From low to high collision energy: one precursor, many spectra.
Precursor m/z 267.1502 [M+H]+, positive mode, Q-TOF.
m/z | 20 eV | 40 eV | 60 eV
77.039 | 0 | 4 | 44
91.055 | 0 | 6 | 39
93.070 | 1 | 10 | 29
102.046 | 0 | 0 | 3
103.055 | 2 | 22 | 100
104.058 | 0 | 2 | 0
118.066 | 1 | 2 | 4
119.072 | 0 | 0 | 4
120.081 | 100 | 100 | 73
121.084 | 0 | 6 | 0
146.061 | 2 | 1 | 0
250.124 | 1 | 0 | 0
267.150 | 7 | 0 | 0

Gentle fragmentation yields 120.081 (C8H10N+) as the main ion, while stronger fragmentation makes 103.055 (C8H7+) the main ion.
FRAGMENTS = 120.081 C8H10N+; 103.055 C8H7+; 93.070 C7H9+; 91.055 C7H7+; 77.039 C6H5+
FORMULA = C17H18N2O
SMILES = C(N)(Cc1ccccc1)C(=O)N1Cc2ccccc2C1
NAME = (2S)-2-amino-1-(2,3-dihydro-1H-isoindol-2-yl)-3-phenylpropan-1-one
